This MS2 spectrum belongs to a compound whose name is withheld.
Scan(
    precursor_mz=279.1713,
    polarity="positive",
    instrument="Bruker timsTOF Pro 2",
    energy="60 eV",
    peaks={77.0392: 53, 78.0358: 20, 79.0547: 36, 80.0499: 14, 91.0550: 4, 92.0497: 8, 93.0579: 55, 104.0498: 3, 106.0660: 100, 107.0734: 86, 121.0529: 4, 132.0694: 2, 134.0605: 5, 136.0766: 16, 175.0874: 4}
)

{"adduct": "[M+H]+", "formula": "C15H22N2O3", "smiles": "CCc1cncc(C(=O)N2CC(OC)CC2COC)c1"}
